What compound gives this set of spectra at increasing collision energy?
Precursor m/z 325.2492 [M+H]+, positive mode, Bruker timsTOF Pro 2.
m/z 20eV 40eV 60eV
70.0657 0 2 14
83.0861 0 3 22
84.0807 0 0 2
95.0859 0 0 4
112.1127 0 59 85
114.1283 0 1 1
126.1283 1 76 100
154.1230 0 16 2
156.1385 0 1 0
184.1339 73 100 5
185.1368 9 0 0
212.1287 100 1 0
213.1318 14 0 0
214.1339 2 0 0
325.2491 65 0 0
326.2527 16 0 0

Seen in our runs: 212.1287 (C11H18NO3+) tops the low-energy scan, 126.1283 (C8H16N+) tops the high-energy scan.
Question: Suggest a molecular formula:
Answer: C18H32N2O3
Question: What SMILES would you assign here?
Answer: CC1CC(C)CN(C(=O)COCC(=O)N2CC(C)CC(C)C2)C1
